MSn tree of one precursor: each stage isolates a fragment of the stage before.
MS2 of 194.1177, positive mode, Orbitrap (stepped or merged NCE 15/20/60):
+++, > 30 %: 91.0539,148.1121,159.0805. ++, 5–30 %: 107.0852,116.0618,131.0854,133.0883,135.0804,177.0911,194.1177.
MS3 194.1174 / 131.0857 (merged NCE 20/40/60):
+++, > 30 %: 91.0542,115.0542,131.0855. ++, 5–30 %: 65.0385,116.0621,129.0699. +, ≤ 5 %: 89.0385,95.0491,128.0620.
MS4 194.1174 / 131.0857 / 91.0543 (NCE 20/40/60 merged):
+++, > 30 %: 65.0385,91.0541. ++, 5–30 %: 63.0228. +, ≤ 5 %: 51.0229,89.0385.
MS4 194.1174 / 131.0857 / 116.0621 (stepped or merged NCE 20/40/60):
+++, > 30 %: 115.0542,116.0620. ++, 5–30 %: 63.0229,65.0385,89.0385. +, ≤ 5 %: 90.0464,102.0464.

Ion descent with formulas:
C11H16NO2+, minus CH5NO2 gives C10H11+, minus C3H4 gives C7H7+
C11H16NO2+, minus CH5NO2 gives C10H11+, minus CH3 gives C9H8+
Which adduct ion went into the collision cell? [M+H]+
What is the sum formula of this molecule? C11H15NO2
Give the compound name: 2-amino-3-(3,4-dimethylphenyl)propanoic acid
Which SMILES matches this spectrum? c1c(CC(N)C(=O)O)ccc(C)c1C
